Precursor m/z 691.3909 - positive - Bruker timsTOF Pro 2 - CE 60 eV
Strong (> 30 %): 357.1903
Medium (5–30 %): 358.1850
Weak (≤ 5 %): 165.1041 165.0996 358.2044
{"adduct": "[2M+Na]+", "formula": "C17H26N4O3", "precursor_ion": "C34H52N8NaO6+", "fragments": "357.1903 C17H26N4NaO3+", "smiles": "CNC(=O)C1CCCN(C(=O)c2cn(C)nc2C2CCOCC2)C1", "name": "N-methyl-1-[1-methyl-3-(oxan-4-yl)-1H-pyrazole-4-carbonyl]piperidine-3-carboxamide"}
